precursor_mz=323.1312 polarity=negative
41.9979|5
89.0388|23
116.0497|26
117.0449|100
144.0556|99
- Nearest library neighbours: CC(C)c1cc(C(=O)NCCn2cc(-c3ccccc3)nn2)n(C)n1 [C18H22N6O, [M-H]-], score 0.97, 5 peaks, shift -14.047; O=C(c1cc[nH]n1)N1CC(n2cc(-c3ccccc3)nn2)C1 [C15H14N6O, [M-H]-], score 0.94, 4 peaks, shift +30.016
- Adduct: [M-H]-
- Exact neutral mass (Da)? 324.1386
- Elemental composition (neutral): C18H17FN4O
- Which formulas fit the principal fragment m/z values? 41.9979 CNO-
- Notable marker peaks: 41.9979 = cyanate
- Does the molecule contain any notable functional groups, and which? amide, benzene ring, aryl fluoride
- Proposed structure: Cc1cccc(C(=O)NCCn2cc(-c3ccccc3)nn2)c1F
- Instrument: Orbitrap ID-X
- CE: NCE 60%
